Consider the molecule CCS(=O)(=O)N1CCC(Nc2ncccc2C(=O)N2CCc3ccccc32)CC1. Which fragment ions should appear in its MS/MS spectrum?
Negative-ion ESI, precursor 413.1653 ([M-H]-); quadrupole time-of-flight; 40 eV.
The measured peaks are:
93.0012 65 C2H5O2S-
147.0926 299 C9H11N2-
176.1187 230 C10H14N3-
238.0990 108 C14H12N3O-
264.1139 271 C16H14N3O-
319.1559 88 C19H19N4O-
321.1725 237 C19H21N4O-
413.1648 999 C21H25N4O3S-
Ion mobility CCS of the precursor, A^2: 193.5
